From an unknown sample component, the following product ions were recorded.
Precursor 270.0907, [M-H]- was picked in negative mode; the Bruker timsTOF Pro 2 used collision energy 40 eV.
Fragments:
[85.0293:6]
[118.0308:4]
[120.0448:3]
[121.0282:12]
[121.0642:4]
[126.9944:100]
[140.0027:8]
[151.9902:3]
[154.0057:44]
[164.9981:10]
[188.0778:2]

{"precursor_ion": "C13H17ClNO3-", "fragments": "164.9981 C8H4ClNO-, 154.0057 C7H5ClNO-, 140.0027 C7H5ClO-, 126.9944 C6H4ClO-, 85.0293 C4H5O2-", "formula": "C13H18ClNO3", "groups": "amide, alcohol, benzene ring, aryl chloride", "smiles": "CCOc1ccc(CNC(=O)C(C)(C)O)cc1Cl"}
